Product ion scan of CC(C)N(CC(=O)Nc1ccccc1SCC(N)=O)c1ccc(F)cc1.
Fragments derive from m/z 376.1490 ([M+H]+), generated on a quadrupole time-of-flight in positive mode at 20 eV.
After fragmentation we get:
	124.057 (int. 6) <C7H7FN+>
	166.103 (int. 100) <C10H13FN+>
	183.059 (int. 10) <C8H11N2OS+>
	334.102 (int. 3) <C16H17FN3O2S+>
	376.149 (int. 22) <C19H23FN3O2S+>
Collision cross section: 190.0
